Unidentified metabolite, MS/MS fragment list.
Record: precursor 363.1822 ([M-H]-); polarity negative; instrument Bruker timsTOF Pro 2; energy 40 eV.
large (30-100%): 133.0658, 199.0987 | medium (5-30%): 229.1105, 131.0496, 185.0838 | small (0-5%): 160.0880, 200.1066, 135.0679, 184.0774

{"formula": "C21H24N4O2", "smiles": "Cc1cc(C)n2nc(C)c(C(=O)NCCOc3ccc4c(c3)CCC4)c2n1", "name": "N-[2-(2,3-dihydro-1H-inden-5-yloxy)ethyl]-2,5,7-trimethylpyrazolo[1,5-a]pyrimidine-3-carboxamide"}
